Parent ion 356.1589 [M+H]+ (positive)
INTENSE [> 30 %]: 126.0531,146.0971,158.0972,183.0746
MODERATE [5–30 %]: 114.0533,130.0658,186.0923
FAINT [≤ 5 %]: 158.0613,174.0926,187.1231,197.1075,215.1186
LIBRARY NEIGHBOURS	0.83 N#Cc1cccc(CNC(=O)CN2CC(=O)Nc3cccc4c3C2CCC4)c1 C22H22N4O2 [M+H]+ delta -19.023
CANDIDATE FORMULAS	C14H22ClN7O2 (-2.0 ppm), C17H20F3N3O2 (+2.4 ppm), C14H24ClF6N (+4.2 ppm), C14H21N5O6 (+6.9 ppm), C16H28ClF2NOS (-9.0 ppm); 59 CHNOPSFCl formulas within 10 ppm
FORMULA	C17H20F3N3O2
FRAGMENTS	183.0746 C6H10F3N2O+, 126.0531 C4H7F3N+, 114.0533 C3H7F3N+
SMILES	CN(CC(F)(F)F)C(=O)CN1CC(=O)Nc2cccc3c2C1CCC3
INSTRUMENT	Bruker timsTOF Pro 2
COLLISION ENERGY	40 eV
CCS	176.3
